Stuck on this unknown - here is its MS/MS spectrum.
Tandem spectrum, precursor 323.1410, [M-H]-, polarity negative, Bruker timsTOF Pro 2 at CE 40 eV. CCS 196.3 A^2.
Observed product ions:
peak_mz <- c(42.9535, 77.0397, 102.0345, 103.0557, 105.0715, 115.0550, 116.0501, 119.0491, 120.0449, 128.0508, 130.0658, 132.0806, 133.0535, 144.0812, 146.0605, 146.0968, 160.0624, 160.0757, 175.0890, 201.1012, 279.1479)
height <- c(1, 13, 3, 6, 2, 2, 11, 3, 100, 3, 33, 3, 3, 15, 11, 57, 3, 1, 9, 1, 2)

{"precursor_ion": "C19H19N2O3-", "fragments": "175.0890 C10H11N2O-; 146.0968 C10H12N-; 146.0605 C9H8NO-; 144.0812 C10H10N-; 130.0658 C9H8N-; 120.0449 C7H6NO-; 116.0501 C8H6N-; 77.0397 C6H5-", "formula": "C19H20N2O3", "rdbe": "11", "groups": "carboxylic acid; amide; tertiary amine; benzene ring", "smiles": "O=C(O)c1ccc(C(=O)NCCN2CCc3ccccc3C2)cc1"}
